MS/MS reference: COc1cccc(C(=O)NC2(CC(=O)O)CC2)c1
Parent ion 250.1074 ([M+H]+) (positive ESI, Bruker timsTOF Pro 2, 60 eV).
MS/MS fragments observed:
77.040 [0.86]
79.055 [0.04]
92.027 [1.00]
107.050 [0.18]
135.045 [0.05]
Ion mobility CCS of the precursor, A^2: 156.7
